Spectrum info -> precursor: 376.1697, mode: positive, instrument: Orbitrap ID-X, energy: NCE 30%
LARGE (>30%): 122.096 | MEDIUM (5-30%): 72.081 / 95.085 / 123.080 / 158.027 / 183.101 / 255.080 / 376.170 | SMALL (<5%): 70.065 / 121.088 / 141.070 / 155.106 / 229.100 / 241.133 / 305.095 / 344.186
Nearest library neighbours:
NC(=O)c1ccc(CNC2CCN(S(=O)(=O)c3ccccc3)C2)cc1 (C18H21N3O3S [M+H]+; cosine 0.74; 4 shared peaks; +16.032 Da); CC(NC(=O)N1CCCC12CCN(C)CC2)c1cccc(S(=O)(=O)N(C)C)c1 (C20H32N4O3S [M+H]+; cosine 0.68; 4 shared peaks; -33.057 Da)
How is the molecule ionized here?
[M+H]+
Computed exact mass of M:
375.1617
Candidate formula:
C19H25N3O3S
Fragment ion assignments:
255.080 C11H15N2O3S+, 122.096 C8H12N+, 72.081 C4H10N+
How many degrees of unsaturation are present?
9
Inferred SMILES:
C1CCN(S(=O)(=O)c2c(C)[nH]c(C(=O)Nc3cccc(C)c3C)c2C)C1
Substance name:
N-(2,3-DIMETHYLPHENYL)-3,5-DIMETHYL-4-(PYRROLIDINE-1-SULFONYL)-1H-PYRROLE-2-CARBOXAMIDE
